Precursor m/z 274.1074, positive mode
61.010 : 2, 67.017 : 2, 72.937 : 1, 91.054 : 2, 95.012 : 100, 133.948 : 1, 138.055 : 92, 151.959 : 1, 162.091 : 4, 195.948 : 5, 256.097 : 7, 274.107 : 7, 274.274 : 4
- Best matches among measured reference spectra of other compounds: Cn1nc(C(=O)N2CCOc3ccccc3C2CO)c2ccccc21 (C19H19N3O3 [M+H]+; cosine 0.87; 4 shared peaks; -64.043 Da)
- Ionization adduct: [M+H]+
- Enter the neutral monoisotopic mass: 273.1001
- Candidate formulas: C15H15NO4 (+0.1 ppm), C7H17ClFN5O3 (-1.0 ppm), C10H16ClN5O2 (+3.2 ppm); 14 CHNOPSFCl formulas within 5 ppm
- What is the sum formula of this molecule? C15H15NO4
- Formula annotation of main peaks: 256.097 C15H14NO3+; 162.091 C10H12NO+; 138.055 C7H8NO2+; 95.012 C5H3O2+
- Top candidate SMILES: O=C(c1ccoc1)N1CCOc2ccccc2C1CO
- Which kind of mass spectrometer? Orbitrap ID-X
- Collision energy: stepped or merged NCE 15/20/60
